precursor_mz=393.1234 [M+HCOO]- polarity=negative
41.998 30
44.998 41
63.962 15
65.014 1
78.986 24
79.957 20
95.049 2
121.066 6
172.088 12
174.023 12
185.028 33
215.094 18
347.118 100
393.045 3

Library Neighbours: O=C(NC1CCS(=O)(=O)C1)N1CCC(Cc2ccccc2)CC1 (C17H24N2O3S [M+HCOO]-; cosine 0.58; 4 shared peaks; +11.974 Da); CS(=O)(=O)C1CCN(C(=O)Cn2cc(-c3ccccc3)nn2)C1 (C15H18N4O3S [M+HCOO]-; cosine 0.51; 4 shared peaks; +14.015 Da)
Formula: C16H20N4O3S
Fragments: 347.118 C16H19N4O3S-, 78.986 CH3O2S-, 41.998 CNO-
Smiles: S1(=O)(=O)CCC(C)(NC(=O)Nc2cc(C)n(-c3ccccc3)n2)C1
Instrument: Orbitrap ID-X, MSn scans merged into one pseudo-MS2
Collision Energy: merged NCE 15/20/40/60
